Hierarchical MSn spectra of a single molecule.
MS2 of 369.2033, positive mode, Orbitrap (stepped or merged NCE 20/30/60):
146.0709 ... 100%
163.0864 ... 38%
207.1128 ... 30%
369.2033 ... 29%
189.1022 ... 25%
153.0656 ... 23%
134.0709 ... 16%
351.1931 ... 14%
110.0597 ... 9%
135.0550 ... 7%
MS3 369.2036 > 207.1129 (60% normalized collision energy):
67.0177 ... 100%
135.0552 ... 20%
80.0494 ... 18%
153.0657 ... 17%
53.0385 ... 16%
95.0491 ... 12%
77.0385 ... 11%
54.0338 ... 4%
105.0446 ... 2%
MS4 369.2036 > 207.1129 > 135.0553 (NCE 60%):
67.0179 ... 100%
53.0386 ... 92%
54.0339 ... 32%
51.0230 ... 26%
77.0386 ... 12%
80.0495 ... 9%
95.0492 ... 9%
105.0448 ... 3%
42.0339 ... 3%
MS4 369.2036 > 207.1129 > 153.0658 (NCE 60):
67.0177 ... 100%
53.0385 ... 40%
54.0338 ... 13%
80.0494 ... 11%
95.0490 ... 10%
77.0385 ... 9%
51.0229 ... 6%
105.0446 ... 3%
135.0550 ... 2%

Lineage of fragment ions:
C19H25N6O2+ -(C8H10N4)-> C11H15N2O2+ -(C4H8O)-> C7H7N2O+
C19H25N6O2+ -(C8H10N4)-> C11H15N2O2+ -(C4H6)-> C7H9N2O2+
adduct	[M+H]+
formula	C19H24N6O2
smiles	CCn1nc2c(c1C(=O)NCc1nnc3ccc(C)cn13)CC(C)OC2C
